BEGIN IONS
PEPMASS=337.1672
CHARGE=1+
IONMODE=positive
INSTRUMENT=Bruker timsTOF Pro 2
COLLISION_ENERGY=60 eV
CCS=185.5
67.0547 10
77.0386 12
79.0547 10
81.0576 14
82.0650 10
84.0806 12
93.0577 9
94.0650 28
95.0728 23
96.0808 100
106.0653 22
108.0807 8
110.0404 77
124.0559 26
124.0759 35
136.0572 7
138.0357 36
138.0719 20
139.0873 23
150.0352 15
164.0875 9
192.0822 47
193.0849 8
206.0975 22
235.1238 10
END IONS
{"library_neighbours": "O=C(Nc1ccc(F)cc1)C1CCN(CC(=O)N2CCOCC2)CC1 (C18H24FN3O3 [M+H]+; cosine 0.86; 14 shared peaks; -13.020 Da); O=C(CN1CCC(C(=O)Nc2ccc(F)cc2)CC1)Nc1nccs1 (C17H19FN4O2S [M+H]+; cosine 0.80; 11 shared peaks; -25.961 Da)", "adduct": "[M+H]+", "candidate_formulas": "C16H21FN4O3 (+0.5 ppm), C17H25N2O3P (-1.1 ppm), C15H25FO7 (+4.4 ppm); 41 CHNOPSFCl formulas within 10 ppm", "formula": "C16H21FN4O3", "groups": "amide; imide; tertiary amine; urea; benzene ring; piperidine; aryl fluoride", "name": "N-(4-fluorophenyl)-1-{2-[(methylcarbamoyl)amino]-2-oxoethyl}piperidine-4-carboxamide", "smiles": "CNC(=O)NC(=O)CN1CCC(C(=O)Nc2ccc(F)cc2)CC1"}
